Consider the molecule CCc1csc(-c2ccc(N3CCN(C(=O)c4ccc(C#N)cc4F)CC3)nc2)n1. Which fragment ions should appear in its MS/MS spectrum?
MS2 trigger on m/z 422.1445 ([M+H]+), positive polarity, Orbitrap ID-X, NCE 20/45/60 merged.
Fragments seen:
strong (>30%): 422.1441 [C22H21FN5OS+] 148.0190 [C8H3FNO+]
medium (5-30%): 232.0903 [C12H14N3S+] 191.0615 [C10H8FN2O+] 205.0667 [C10H11N3S+] 218.0746 [C11H12N3S+] 206.0744 [C10H12N3S+]
weak (<5%): 230.0745 [C12H12N3S+] 273.1170 [C14H17N4S+] 379.1023 [C20H16FN4OS+] 217.0762 204.0588 [C10H10N3S+]
